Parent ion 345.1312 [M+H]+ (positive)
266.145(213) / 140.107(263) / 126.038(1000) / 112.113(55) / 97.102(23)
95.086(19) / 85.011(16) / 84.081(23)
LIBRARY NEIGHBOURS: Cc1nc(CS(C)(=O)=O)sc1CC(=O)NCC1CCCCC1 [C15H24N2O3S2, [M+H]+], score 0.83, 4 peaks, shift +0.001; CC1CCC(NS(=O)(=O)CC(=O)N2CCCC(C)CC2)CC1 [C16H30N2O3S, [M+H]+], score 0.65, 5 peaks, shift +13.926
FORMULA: C15H24N2O3S2
PRECURSOR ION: C15H25N2O3S2+
FRAGMENTS: 266.145 C14H22N2OS+; 140.107 C8H14NO+; 126.038 C6H8NS+; 112.113 C7H14N+
NAME: 1-(azocan-1-yl)-2-[2-(methanesulfonylmethyl)-4-methyl-1,3-thiazol-5-yl]ethan-1-one
SMILES: Cc1nc(CS(C)(=O)=O)sc1CC(=O)N1CCCCCCC1
INSTRUMENT: Bruker timsTOF Pro 2
COLLISION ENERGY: 40 eV
CCS: 186.4
